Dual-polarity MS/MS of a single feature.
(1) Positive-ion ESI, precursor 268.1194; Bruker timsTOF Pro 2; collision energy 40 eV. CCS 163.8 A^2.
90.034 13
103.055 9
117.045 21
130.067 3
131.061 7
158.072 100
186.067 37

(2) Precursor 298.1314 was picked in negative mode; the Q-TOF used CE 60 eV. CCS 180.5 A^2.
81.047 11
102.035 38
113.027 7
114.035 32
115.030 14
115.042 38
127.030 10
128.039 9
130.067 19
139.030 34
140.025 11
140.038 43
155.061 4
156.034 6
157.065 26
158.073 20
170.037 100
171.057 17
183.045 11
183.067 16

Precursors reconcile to 299.1383 from 268.1194 as [M+H-CH3OH]+, 299.1387 from 298.1314 as [M-H]-.
1. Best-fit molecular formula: C15H17N5O2
2. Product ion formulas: from the [M-H]- precursor, 171.057 C10H7N2O-, 158.073 C9H8N3-, 140.038 C9H4N2-, 139.030 C9H3N2-, 115.030 C7H3N2-
3. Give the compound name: 3-(2-methoxypropan-2-yl)-5-[4-(5-methyl-4H-1,2,4-triazol-3-yl)phenyl]-1,2,4-oxadiazole
4. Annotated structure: C(C)(C)(OC)c1noc(-c2ccc(-c3nnc(C)[nH]3)cc2)n1
